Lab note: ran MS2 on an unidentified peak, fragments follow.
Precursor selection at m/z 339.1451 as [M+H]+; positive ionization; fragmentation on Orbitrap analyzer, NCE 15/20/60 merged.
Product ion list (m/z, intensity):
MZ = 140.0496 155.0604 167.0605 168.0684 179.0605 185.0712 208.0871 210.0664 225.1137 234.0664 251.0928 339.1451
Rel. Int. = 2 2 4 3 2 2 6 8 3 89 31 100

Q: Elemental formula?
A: C18H18N4O3
Q: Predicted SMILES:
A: Cc1nn(-c2ccccc2)c2ncc(NC(=O)C3(O)CCOC3)cc12
